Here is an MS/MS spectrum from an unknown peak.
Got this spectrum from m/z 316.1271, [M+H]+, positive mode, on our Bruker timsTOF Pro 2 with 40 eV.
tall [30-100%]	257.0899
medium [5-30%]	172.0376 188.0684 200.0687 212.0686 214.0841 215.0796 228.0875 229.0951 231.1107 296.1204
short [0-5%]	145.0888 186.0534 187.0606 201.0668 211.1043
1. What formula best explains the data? C14H16F3N3O2
2. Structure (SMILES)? NC(=O)CC(=O)N1CCN(c2ccc(C(F)(F)F)cc2)CC1
